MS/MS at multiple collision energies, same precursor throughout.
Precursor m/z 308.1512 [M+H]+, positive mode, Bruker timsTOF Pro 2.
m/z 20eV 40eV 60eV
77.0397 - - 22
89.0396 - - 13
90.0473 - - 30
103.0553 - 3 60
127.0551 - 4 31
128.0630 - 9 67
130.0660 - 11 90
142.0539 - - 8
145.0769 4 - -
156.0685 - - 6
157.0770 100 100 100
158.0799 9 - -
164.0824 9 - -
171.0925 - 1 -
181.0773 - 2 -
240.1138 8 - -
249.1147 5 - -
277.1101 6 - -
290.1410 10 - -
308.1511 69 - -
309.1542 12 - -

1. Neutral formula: C17H17N5O
2. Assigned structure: c1cnn(-c2ccc(CNc3cccc(C(=O)NC)n3)cc2)c1
